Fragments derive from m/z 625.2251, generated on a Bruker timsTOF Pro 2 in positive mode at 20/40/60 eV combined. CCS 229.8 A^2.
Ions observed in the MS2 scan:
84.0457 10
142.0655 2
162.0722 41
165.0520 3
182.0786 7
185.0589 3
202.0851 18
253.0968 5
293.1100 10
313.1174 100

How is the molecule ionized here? [2M+H]+
Which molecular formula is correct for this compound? C15H15F3N2O2
Which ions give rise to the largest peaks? 293.1100 C15H15F2N2O2+; 84.0457 C4H6NO+
Detected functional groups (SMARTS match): amide, lactam, benzene ring, trifluoromethyl
Proposed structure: c1cccc(C(F)(F)F)c1C1CC1NC(=O)C1CCC(=O)N1
